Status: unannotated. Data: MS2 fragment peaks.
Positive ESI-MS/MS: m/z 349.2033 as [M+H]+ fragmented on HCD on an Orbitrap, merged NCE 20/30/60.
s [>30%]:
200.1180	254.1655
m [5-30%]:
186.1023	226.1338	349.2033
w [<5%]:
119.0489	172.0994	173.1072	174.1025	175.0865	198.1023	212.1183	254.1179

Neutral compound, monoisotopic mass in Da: 348.1950
Give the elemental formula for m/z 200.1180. C12H14N3+
Suggest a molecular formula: C21H24N4O
Key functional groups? pyridine; piperidine
Which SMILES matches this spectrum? Cc1cc(C)c2ccc(N3CCCC(COc4ccncc4)C3)nc2n1
